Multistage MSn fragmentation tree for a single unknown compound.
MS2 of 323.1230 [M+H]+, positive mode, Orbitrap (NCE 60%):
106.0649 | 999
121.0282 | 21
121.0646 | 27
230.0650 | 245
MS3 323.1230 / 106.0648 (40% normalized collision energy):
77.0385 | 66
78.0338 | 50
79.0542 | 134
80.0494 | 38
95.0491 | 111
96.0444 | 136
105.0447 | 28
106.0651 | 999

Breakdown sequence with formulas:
C14H14F3N6+, minus C7H6F3N5 gives C7H8N+
Molecular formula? C14H13F3N6
Putative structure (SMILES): c1cc(CCN(C)c2ccc3nnc(C(F)(F)F)n3n2)ccn1
